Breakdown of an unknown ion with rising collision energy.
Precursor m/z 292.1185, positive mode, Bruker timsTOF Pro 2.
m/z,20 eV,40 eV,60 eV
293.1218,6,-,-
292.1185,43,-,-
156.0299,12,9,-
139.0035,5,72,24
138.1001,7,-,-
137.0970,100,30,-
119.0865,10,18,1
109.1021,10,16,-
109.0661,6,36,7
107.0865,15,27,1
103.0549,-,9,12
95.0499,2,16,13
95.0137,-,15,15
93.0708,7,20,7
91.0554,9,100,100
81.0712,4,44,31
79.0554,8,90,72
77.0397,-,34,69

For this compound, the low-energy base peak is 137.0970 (C9H13O+) and the high-energy base peak is 91.0554 (C7H7+).
ADDUCT: [M+H]+
FRAGMENTS: 156.0299 C6H6NO4+; 139.0035 C6H3O4+; 137.0970 C9H13O+; 119.0865 C9H11+; 109.1021 C8H13+; 109.0661 C7H9O+; 107.0865 C8H11+; 103.0549 C8H7+
FORMULA: C15H17NO5
SMILES: C1COC2C1C(NC(=O)c1ccc(C(=O)O)o1)C21CCC1
